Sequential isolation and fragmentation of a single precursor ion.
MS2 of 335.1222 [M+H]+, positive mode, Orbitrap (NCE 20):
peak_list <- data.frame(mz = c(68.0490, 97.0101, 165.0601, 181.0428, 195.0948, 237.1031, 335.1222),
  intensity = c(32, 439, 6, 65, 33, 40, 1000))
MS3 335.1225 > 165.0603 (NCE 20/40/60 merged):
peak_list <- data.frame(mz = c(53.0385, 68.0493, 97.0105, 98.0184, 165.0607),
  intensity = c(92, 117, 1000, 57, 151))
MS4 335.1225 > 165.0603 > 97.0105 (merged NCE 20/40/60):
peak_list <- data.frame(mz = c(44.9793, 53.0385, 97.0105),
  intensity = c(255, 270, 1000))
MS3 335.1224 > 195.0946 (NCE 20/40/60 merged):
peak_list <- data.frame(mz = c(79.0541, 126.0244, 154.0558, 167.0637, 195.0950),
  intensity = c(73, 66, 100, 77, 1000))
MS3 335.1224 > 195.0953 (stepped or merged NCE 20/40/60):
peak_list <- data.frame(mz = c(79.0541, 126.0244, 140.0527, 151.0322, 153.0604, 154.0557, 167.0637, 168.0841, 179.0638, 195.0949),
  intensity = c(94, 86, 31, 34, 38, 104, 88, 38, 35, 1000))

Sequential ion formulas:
C17H20FN2O2S+ -(C8H9FNO2)-> C9H11NS+ -(C4H6N)-> C5H5S+
C17H20FN2O2S+ -(C7H5FO2)-> C10H15N2S+
C17H20FN2O2S+ -(C7H5FO2)-> C10H15N2S+
Q: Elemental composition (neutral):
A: C17H19FN2O2S
Q: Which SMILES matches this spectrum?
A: O=C(COc1ccc(F)cc1)NC1CCN(Cc2ccsc2)C1
